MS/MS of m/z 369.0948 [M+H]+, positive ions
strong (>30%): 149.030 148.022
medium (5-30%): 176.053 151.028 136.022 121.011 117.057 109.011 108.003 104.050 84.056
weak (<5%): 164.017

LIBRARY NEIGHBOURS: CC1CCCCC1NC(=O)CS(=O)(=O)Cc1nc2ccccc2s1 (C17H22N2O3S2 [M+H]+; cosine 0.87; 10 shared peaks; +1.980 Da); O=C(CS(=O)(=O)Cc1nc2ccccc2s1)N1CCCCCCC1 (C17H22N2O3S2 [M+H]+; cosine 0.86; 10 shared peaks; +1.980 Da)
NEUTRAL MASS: 368.0864
FORMULA: C16H20N2O4S2
SMILES: CC(C(=O)NCC1CCCO1)S(=O)(=O)Cc1nc2ccccc2s1
INSTRUMENT: Bruker timsTOF Pro 2
COLLISION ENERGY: 60 eV
CCS: 179.8
